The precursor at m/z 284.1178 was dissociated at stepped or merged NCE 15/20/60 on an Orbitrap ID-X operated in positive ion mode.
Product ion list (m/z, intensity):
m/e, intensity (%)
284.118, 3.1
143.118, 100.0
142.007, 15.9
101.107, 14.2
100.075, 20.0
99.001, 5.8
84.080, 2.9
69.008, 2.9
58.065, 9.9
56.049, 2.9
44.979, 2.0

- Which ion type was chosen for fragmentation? [M+H]+
- Deduce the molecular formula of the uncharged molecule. C11H17N5O2S
- Report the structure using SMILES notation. N(C(=O)N1CCCN(C(C)=O)CC1)c1nnc(C)s1
